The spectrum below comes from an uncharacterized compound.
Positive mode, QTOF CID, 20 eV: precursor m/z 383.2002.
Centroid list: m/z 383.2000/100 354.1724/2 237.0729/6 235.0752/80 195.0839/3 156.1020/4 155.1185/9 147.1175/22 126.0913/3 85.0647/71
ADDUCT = [M+H]+
NEUTRAL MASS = 382.1926
PRECURSOR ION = C19H31N2O4S+
FRAGMENTS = 155.1185 C8H15N2O+, 147.1175 C11H15+, 85.0647 C5H9O+
FORMULA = C19H30N2O4S
RDBE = 6
GROUPS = amide; sulfonamide; benzene ring
SMILES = O=C(CCNS(=O)(=O)c1c(C)c(C)c(C)c(C)c1C)NC1CCOC1C
NAME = N-(2-methyloxolan-3-yl)-3-(2,3,4,5,6-pentamethylbenzenesulfonamido)propanamide
